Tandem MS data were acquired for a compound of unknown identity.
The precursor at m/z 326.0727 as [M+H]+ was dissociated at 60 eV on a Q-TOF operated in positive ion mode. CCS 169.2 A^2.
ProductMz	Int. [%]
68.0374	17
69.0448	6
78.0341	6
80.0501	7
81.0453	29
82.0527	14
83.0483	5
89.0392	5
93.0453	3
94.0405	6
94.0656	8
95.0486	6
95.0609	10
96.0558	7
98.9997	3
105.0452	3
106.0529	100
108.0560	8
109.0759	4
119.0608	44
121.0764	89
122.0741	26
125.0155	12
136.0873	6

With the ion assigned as [M+H]+, the free molecule has mass 326.0727 - 1.0073 = 325.0654.
Formula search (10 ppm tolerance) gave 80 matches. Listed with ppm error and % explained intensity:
C14H16ClN3O2S +0.8 ppm, 100%
C12H9F6N3O +1.4 ppm, 100%
C17H9F2N3O2 -2.6 ppm, 100%
Product-ion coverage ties C14H16ClN3O2S with C12H9F6N3O; formula assigned as C14H16ClN3O2S (+0.8 ppm, RDBE 8).
Annotated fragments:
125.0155 C7H6Cl+, loss of C7H11N3O2S; chlorobenzyl
121.0764 C7H9N2+, loss of C7H8ClNO2S
119.0608 C7H7N2+, loss of C7H10ClNO2S
106.0529 C6H6N2+, loss of C8H11ClNO2S
82.0527 C4H6N2+, loss of C10H11ClNO2S
81.0453 C4H5N2+, loss of C10H12ClNO2S
68.0374 C3H4N2+, loss of C11H13ClNO2S
Cleaved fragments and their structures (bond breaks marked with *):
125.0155 *c1c(C)cccc1Cl
121.0764 *C1CC(C)n2ccnc21
119.0608 *C1CC(C)n2ccnc21
106.0529 *C1CC(*)n2ccnc21
Solution: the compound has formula C14H16ClN3O2S and SMILES Cc1cccc(Cl)c1S(=O)(=O)NC1CC(C)n2ccnc21.
